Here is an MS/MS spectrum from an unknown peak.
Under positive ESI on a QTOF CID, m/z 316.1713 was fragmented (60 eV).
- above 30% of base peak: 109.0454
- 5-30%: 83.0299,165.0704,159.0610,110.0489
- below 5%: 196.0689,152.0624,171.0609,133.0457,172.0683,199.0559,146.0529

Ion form [M+H]+; neutral M computed as 316.1713 - 1.0073 = 315.1640.
Accurate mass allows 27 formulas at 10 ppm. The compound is C19H22FNO2 (+1.8 ppm, 9 rings plus double bonds).
The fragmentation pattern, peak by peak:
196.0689 C14H9F+, loss of C5H14NO2
165.0704 C13H9+, loss of C6H14FNO2
152.0624 C12H8+, loss of C7H15FNO2
109.0454 C7H6F+, loss of C12H17NO2; fluorobenzyl
Verdict: [(2R)-1-({3-[(2-fluorophenyl)methoxy]phenyl}methyl)pyrrolidin-2-yl]methanol, formula C19H22FNO2, SMILES OCC1CCCN1Cc1cccc(OCc2ccccc2F)c1.
